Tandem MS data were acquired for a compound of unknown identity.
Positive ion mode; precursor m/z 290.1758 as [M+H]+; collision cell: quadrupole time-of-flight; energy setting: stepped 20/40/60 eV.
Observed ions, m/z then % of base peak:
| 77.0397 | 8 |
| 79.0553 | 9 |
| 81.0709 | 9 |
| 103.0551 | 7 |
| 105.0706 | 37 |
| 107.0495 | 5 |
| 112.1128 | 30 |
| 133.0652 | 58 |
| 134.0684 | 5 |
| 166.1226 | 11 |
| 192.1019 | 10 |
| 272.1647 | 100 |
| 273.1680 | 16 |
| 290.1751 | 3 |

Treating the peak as [M+H]+ leaves a neutral of 290.1758 - 1.0073 = 289.1685 Da.
Tolerance 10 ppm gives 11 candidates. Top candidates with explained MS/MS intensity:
C10H23N7OS +0.2 ppm, 72%
C17H23NO3 +2.5 ppm, 93%
C11H24N5O2P +6.1 ppm, 73%
C10H20FN7O2 +7.9 ppm, 73%
Chosen: C17H23NO3. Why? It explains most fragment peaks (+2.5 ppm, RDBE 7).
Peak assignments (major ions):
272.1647 C17H22NO2+, loss of water (H2O)
192.1019 C11H14NO2+, loss of C6H10O
166.1226 C10H16NO+, loss of C7H8O2
133.0652 C9H9O+, loss of C8H15NO2
112.1128 C7H14N+, loss of C10H10O3
105.0706 C8H9+, loss of C9H15NO3
79.0553 C6H7+, loss of C11H17NO3
Here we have N-[(1-hydroxycyclopentyl)methyl]-N-methyl-3,4-dihydro-2H-1-benzopyran-2-carboxamide, C17H23NO3, whose SMILES is CN(CC1(O)CCCC1)C(=O)C1CCc2ccccc2O1.
Isomers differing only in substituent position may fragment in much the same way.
